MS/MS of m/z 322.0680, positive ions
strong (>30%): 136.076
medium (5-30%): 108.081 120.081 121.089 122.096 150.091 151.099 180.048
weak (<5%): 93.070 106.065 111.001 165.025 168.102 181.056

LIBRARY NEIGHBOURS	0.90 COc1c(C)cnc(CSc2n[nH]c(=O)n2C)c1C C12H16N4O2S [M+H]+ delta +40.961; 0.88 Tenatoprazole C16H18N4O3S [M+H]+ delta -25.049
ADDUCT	[M+H]+
CANDIDATE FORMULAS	C14H15N3O2S2 (+0.5 ppm), C13H15Cl2F2N3 (-1.2 ppm), C11H16FN3O3S2 (-3.1 ppm), C9H10F3N7OS (-3.9 ppm), C8H18Cl2FN5OS (+4.4 ppm); 39 CHNOPSFCl formulas within 5 ppm
FORMULA	C14H15N3O2S2
FRAGMENTS	150.091 C9H12NO+; 136.076 C8H10NO+; 121.089 C8H11N+
SMILES	COc1c(C)cnc(C[S+]([O-])c2nc3sccc3[nH]2)c1C
INSTRUMENT	Orbitrap ID-X
COLLISION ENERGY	60% (normalized)
